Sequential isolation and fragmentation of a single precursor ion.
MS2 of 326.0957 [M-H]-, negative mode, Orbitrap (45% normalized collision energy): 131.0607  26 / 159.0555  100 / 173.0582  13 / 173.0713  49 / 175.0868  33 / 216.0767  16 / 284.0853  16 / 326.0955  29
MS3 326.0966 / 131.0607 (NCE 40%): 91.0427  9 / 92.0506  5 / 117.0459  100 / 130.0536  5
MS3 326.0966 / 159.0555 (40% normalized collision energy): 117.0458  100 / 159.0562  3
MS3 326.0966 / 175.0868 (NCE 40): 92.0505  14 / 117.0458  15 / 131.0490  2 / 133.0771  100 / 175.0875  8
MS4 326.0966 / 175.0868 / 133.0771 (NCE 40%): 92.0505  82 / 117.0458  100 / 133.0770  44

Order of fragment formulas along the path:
C17H16N3O2S-, minus C9H9NO2S gives C8H7N2-
C17H16N3O2S-, minus C8H9NOS gives C9H7N2O-
C17H16N3O2S-, minus C7H5NOS gives C10H11N2O-, minus C2H2O gives C8H9N2-
Question: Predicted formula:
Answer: C17H17N3O2S
Question: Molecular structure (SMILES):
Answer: CC(=O)Nc1ccc(C2=NN(C(C)=O)C(c3cccs3)C2)cc1
